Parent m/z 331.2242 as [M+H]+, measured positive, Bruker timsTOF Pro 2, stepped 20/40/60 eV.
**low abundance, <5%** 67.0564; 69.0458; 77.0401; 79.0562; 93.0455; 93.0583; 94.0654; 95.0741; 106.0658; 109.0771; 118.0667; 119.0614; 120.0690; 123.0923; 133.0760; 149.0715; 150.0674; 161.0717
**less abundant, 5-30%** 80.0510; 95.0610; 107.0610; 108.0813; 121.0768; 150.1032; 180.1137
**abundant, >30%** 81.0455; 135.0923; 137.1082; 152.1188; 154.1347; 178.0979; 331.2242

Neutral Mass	330.2168
Precursor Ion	C17H27N6O+
Fragments	180.1137 C9H14N3O+; 178.0979 C9H12N3O+; 154.1347 C8H16N3+; 152.1188 C8H14N3+; 150.1032 C8H12N3+; 137.1082 C8H13N2+; 135.0923 C8H11N2+; 81.0455 C4H5N2+
Formula	C17H26N6O
Rdbe	8
Groups	urea, piperidine, pyrazole
Smiles	Cc1nn(C)c(C)c1CCNC(=O)N1CCC(c2ccn[nH]2)CC1
